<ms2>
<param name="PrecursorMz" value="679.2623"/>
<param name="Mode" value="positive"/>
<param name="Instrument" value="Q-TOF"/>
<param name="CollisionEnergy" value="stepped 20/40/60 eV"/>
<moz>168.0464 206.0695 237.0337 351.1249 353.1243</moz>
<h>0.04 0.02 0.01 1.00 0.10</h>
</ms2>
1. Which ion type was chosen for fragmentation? [2M+Na]+
2. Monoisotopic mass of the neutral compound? 328.1358
3. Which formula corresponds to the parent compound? C17H20N4OS
4. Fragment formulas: 351.1249 C17H20N4NaOS+, 168.0464 C6H11NNaOS+
5. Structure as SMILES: CCC(C)NC(=O)CSc1nnc2cc(C)c3ccccc3n12
